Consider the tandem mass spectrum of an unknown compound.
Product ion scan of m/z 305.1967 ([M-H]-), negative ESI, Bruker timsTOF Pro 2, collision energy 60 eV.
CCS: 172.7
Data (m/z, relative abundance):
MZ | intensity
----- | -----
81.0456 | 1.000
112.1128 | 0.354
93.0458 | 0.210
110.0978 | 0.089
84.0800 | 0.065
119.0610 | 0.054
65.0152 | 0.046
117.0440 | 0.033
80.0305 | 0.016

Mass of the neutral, [M-H]- basis: 305.1967 + 1.0073 = 306.2040 Da
Formula: C16H26N4O2, -5.2 ppm, RDBE 6 (one of 12 candidates at 10 ppm).
Reading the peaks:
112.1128 C7H14N-, loss of C9H11N3O2
110.0978 C7H12N-, loss of C9H13N3O2
93.0458 C5H5N2-, loss of C11H20N2O2
84.0800 C5H10N-, loss of C11H15N3O2
81.0456 C4H5N2-, loss of C12H20N2O2
Solution: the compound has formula C16H26N4O2 and SMILES CC(C)C1CN(C(=O)NC2CCc3[nH]cnc3C2)CCCO1.
